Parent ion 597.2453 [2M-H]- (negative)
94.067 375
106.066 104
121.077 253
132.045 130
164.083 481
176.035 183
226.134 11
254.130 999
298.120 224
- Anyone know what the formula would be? C16H17N3O3
- Write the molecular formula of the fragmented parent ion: C32H33N6O6-
- Chemical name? 5-(4-cyclopropyl-1-methyl-1H-pyrazole-5-amido)-2-methylbenzoic acid
- Enter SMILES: Cc1ccc(NC(=O)c2c(C3CC3)cnn2C)cc1C(=O)O
- Instrument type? Bruker timsTOF Pro 2
- CE: 60 eV
- Collision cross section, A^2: 242.2
